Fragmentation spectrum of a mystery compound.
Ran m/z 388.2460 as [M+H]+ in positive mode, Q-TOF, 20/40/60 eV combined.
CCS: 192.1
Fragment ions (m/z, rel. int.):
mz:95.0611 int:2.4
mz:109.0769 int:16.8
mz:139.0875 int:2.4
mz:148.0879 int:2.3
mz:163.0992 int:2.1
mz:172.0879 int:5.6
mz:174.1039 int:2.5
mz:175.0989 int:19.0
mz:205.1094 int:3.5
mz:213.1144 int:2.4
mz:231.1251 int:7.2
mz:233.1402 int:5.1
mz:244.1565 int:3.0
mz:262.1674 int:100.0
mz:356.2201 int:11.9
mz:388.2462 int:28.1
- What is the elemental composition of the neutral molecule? C19H29N7O2
- What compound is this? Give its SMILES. CNC(=O)c1nc(C)c(C)c(N2CCC(NCc3c(C)cnn3COC)C2)n1
